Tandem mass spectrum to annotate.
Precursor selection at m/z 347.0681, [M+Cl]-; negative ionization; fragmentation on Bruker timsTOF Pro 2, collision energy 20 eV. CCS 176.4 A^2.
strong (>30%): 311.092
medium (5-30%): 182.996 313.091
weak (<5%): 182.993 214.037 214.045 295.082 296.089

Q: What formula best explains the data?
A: C13H17ClN4O3
Q: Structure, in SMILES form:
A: O=C(NC)C1CCCN1C(=O)CNC(=O)c1cc(Cl)c[nH]1
